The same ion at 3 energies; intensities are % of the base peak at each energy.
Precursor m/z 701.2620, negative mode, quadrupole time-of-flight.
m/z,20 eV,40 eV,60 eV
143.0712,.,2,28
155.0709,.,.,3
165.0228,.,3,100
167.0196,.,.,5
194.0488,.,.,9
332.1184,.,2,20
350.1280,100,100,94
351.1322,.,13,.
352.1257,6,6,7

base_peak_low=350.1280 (C17H21ClN3O3-); base_peak_high=165.0228 (C8H6ClN2-)
ADDUCT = [2M-H]-
FORMULA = C17H22ClN3O3
SMILES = Cn1c(CNCC(C(=O)O)C2CCOCC2)nc2ccc(Cl)cc21
